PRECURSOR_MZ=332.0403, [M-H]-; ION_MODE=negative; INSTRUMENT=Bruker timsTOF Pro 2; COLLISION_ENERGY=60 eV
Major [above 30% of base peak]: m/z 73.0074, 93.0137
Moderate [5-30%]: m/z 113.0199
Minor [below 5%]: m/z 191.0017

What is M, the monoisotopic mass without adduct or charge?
333.0480
Which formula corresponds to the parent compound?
C16H10ClF2N3O
What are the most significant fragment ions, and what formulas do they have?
113.0199 C6H3F2-; 93.0137 C6H2F-; 73.0074 C6H-
Name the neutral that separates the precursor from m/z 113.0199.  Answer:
C10H6ClN3O
Index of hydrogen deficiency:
12
Assigned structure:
O=C(Nc1ccc(Cl)cc1-n1cccn1)c1cc(F)cc(F)c1
